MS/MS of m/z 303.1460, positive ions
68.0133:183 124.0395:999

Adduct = [M+H]+
Neutral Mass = 302.1379
Formula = C15H18N4O3
Fragments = 124.0395 C6H6NO2+, 68.0133 C3H2NO+
Groups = amide; pyrrolidine
Smiles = CCc1ocnc1C(=O)N1CCCC1c1noc(C2CC2)n1
Instrument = Bruker timsTOF Pro 2
Collision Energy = 60 eV
Ccs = 167.6
